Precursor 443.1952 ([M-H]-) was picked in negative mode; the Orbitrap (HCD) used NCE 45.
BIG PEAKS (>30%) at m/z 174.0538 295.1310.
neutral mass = 444.2022
precursor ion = C23H23N8O2-
fragments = 295.1310 C15H15N6O-
formula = C23H24N8O2
rdbe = 16
groups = amide; benzene ring; imidazole; pyrazole
smiles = c1cnc2n1CCC(C(=O)Nc1ccc3[nH]nc(NC(=O)C4CCn5ccnc5C4)c3c1)C2
